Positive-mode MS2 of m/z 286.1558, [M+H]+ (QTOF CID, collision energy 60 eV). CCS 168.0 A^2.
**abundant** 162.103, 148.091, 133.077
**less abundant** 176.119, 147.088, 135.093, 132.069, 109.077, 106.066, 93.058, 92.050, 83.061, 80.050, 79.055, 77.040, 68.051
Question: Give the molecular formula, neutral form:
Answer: C16H19N3O2
Question: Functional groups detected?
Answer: aniline nitrogen, morpholine, furan, pyrimidine
Question: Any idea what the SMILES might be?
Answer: C1C(c2ccco2)OCCN1c1cc(C)nc(C2CC2)n1
